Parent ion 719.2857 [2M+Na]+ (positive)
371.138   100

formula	C21H20N2O3
instrument	Bruker timsTOF Pro 2
collision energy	20 eV
ccs	250.2
